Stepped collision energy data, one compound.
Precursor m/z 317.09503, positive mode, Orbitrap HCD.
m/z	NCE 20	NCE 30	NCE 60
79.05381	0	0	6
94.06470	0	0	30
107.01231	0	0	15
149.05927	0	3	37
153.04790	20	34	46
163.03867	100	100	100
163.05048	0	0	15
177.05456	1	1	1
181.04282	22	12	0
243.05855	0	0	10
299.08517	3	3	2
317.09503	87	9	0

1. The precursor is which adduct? [M+H]+
2. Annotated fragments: 181.04282 C8H9N2OS+; 163.03867 C9H7O3+; 153.04790 C7H9N2S+; 149.05927 C9H9O2+; 107.01231 C6H3O2+
3. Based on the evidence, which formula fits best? C16H16N2O3S
4. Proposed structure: Cc1cc(C)nc(SCC(=O)c2ccc3c(c2)OCCO3)n1
